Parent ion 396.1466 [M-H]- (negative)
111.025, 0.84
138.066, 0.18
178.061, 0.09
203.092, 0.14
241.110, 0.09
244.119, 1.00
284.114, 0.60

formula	C20H20FN5O3
fragments	284.114 C14H14N5O2-; 244.119 C12H14N5O-; 203.092 C10H11N4O-; 178.061 C8H8N3O2-
smiles	Cc1[nH]c(-n2nc(C3CC3)cc2NC(=O)COc2ccccc2F)nc(=O)c1C
instrument	Orbitrap ID-X
collision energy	NCE 45
